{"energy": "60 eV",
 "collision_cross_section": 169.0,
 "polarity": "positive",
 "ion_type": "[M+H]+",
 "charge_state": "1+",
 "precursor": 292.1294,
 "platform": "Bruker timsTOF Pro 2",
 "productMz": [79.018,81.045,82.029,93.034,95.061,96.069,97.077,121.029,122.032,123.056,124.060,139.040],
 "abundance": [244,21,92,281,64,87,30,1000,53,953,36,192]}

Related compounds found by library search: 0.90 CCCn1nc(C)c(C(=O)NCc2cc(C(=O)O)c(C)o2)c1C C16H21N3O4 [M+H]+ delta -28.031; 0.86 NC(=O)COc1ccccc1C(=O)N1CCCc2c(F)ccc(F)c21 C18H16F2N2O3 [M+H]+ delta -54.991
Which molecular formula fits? C14H17N3O4
Key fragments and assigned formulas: 139.040 C7H7O3+; 123.056 C6H7N2O+; 121.029 C7H5O2+; 97.077 C5H9N2+; 96.069 C5H8N2+; 95.061 C5H7N2+; 93.034 C6H5O+; 79.018 C5H3O+
Anyone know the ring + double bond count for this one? 8
Propose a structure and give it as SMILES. Cc1nn(C)cc1C(=O)N(C)Cc1cc(C(=O)O)c(C)o1
